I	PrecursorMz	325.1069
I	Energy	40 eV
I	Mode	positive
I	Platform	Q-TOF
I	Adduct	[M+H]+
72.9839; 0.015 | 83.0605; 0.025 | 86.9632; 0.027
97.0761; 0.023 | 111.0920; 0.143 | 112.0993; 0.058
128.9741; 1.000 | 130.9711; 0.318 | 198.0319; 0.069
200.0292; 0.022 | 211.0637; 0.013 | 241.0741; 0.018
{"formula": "C14H17ClN4O3", "groups": "amide; tertiary amine; pyrrolidine; furan; aryl chloride", "smiles": "Cc1nc(CN(C)C2CCN(C(=O)c3ccoc3Cl)C2)no1"}
